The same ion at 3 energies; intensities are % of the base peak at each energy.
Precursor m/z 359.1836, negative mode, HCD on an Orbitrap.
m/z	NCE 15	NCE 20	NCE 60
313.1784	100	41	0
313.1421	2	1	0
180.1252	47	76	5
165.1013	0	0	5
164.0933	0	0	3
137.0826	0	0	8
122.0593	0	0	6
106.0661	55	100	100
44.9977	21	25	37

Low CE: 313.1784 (C16H21N6O-) most intense. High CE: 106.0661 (C7H8N-) most intense.
{"adduct": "[M+HCOO]-", "fragments": "313.1784 C16H21N6O-; 180.1252 C8H14N5-; 106.0661 C7H8N-", "formula": "C16H22N6O", "smiles": "Cc1ccccc1NC(=O)Nc1cnc(N(C)C)nc1N(C)C"}
